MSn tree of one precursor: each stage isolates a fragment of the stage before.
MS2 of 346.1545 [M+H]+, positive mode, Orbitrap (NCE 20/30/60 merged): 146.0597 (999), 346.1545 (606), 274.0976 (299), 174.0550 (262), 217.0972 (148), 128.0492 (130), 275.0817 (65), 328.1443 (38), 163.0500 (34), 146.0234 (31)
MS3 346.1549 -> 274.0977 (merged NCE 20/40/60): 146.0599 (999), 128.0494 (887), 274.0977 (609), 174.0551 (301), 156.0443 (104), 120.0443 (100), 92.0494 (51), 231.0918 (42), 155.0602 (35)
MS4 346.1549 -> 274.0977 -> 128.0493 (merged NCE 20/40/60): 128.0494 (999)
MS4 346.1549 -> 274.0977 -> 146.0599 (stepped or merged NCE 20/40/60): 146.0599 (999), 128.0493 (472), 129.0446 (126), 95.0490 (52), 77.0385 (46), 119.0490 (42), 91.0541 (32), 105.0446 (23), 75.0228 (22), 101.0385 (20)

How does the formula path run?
C21H20N3O2+ -(C4H8O)-> C17H12N3O+ -(C8H6N2O)-> C9H6N+
C21H20N3O2+ -(C4H8O)-> C17H12N3O+ -(C8H4N2)-> C9H8NO+
FORMULA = C21H19N3O2
SMILES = CCC1COC(c2ccccc2NC(=O)c2ccc3ccccc3n2)=N1
